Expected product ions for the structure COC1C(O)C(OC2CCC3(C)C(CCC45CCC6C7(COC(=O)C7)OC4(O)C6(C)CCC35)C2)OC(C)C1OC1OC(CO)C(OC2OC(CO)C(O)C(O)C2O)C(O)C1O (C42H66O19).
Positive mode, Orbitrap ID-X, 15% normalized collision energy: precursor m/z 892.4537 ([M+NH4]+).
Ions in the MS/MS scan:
45.0336 28 C2H5O+
77.0598 67 C3H9O2+
85.0285 172 C4H5O2+
99.0442 44 C5H7O2+
111.0442 91
117.0548 53 C5H9O3+
129.0547 253 C6H9O3+
143.0705 52
145.0499 60 C6H9O4+
161.0809 59
163.0605 47 C6H11O5+
237.0759 33
255.0869 38
269.1020 34
273.0972 114
287.1128 30
323.1339 545
325.1132 84 C12H21O10+
373.2373 999 C23H33O4+
391.2479 189 C23H35O5+
